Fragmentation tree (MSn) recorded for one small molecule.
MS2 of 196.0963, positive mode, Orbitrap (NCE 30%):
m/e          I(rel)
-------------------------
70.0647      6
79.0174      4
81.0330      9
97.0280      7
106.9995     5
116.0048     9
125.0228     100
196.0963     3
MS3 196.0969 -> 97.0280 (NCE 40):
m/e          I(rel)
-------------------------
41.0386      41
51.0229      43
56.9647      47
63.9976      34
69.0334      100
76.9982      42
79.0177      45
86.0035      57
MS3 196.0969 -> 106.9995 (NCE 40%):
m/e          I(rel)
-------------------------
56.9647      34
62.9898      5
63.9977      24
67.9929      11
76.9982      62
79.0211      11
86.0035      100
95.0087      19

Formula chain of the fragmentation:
C10H14NO3+ -(C5H9NO)-> C5H5O2+
{"adduct": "[M+H]+", "formula": "C10H13NO3", "smiles": "O=C(O)c1ccc(CN2CCCC2)o1"}
